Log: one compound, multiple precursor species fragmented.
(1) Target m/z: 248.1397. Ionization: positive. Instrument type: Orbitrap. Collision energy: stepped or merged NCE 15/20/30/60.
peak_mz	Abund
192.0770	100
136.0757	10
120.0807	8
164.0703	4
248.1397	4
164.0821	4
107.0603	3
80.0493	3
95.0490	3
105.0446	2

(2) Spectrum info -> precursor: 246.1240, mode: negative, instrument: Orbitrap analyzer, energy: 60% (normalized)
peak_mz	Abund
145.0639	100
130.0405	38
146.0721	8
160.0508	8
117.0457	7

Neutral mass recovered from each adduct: 247.1324 from 248.1397 as [M+H]+, 247.1313 from 246.1240 as [M-H]-.
Question: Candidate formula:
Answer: C13H17N3O2
Question: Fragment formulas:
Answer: from the [M+H]+ precursor, 192.0770 C9H10N3O2+; 164.0821 C8H10N3O+
Question: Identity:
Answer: 1-tert-butyl-3,6-dimethyl-1H-pyrazolo[3,4-b]pyridine-4-carboxylic acid
Question: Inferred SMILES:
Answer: Cc1cc(C(=O)O)c2c(C)nn(C(C)(C)C)c2n1
